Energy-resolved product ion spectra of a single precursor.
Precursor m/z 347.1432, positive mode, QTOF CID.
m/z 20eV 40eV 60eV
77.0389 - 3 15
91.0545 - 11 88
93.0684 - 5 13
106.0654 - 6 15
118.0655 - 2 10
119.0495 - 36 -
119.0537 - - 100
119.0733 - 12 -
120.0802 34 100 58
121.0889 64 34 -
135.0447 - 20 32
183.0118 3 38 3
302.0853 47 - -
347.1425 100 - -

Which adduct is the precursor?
[M+H]+
Top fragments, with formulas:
302.0853 C16H16NO3S+, 183.0118 C8H7O3S+, 121.0889 C8H11N+, 120.0802 C8H10N+, 119.0733 C8H9N+, 119.0495 C8H7O+, 118.0655 C8H8N+, 106.0654 C7H8N+
Proposed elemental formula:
C18H22N2O3S
Propose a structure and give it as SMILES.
Cc1ccc(CN(C)C)cc1NS(=O)(=O)c1ccc2c(c1)CCO2
